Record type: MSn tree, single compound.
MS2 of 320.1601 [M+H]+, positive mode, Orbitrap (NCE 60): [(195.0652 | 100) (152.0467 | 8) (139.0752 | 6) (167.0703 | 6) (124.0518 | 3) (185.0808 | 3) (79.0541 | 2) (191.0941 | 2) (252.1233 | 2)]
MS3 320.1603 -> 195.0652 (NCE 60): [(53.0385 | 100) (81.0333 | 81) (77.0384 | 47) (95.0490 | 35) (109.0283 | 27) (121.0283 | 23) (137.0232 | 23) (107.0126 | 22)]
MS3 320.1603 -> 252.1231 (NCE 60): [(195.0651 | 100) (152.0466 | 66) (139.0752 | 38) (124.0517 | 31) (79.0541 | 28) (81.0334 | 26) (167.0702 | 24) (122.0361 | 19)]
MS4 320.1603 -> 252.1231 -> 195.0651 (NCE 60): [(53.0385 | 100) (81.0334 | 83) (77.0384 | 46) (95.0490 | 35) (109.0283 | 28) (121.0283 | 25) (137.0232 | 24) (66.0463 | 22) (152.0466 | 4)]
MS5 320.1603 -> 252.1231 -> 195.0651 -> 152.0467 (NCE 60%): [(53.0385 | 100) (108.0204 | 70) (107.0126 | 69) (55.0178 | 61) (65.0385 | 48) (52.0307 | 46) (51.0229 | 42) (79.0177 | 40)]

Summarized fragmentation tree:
C16H22N3O4+ -(C6H11N3)-> C10H11O4+
C16H22N3O4+ -(C3H4N2)-> C13H18NO4+ -(C3H7N)-> C10H11O4+ -(C2H3O)-> C8H8O3+
1. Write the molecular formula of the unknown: C16H21N3O4
2. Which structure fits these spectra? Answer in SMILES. COc1cc(C(=O)NCCCn2ccnc2)cc(OC)c1OC
3. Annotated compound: N-[3-(1H-imidazol-1-yl)propyl]-3,4,5-trimethoxybenzamide
